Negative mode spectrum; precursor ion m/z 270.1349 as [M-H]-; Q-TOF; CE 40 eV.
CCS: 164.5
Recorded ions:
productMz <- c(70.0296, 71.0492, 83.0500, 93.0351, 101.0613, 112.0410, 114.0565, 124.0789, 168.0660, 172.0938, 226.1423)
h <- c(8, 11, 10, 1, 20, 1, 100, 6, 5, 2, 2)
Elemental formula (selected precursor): C13H20NO5-. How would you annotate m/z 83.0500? C5H7O-. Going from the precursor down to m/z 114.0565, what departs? C8H12O3. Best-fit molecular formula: C13H21NO5. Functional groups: carboxylic acid, amide, pyrrolidine. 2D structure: O=C(O)C1CCN(C(=O)CCOCC2CCCO2)C1.
